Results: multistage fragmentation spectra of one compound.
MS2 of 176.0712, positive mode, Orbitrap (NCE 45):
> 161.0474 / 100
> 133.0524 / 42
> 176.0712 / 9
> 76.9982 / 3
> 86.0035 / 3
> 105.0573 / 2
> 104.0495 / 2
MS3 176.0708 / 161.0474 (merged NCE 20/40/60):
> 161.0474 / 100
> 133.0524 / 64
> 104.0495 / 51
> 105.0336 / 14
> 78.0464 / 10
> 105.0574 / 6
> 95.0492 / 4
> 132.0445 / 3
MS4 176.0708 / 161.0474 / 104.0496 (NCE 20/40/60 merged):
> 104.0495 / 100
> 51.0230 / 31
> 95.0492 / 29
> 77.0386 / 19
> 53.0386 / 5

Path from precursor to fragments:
C10H10NO2+, minus CH3 gives C9H7NO2+
adduct	[M+H]+
formula	C10H9NO2
smiles	COc1c[nH]c(=O)c2ccccc12
name	4-methoxy-2h-isoquinolin-1-one
